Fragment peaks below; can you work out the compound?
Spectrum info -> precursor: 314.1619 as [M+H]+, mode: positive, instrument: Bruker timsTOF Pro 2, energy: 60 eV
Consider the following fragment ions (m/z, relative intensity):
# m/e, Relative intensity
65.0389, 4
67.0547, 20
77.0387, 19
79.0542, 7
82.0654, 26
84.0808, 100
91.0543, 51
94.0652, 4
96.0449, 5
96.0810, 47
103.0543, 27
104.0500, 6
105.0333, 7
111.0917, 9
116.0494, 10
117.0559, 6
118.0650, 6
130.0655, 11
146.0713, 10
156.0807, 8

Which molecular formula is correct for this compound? C16H19N5O2. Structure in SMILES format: NC(=O)C1(NC(=O)Cn2cc(-c3ccccc3)nn2)CCCC1.
